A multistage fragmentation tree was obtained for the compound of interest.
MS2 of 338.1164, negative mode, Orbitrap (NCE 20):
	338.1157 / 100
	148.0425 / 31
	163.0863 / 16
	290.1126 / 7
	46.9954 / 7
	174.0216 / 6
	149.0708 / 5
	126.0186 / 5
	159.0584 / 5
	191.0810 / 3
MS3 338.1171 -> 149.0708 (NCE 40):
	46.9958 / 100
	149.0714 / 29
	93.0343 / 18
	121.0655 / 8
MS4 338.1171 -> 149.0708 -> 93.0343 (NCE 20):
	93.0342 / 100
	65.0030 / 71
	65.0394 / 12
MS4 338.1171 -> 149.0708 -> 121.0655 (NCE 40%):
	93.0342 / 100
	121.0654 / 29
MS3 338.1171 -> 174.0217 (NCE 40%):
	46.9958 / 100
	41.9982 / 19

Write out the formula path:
C15H20N3O4S- -(C9H12N2O)-> C6H8NO3S-
1. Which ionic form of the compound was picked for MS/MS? [M-H]-
2. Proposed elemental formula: C15H21N3O4S
3. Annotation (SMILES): CSCCC(NC(=O)Cn1nc2c(cc1=O)CCCC2)C(=O)O
